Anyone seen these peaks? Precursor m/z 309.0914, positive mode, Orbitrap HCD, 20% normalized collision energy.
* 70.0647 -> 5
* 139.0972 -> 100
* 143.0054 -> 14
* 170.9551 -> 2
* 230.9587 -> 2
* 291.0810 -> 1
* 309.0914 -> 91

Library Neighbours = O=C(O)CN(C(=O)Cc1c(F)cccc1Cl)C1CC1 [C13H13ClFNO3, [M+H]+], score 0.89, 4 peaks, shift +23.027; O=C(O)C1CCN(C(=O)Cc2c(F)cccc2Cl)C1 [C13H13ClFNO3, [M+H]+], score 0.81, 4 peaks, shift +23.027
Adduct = [M+H]+
Formula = C14H14ClFN4O
Fragments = 143.0054 C7H5ClF+, 139.0972 C6H11N4+, 70.0647 C4H8N+
Smiles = O=C(Cc1c(F)cccc1Cl)N1CCC(n2nccn2)C1
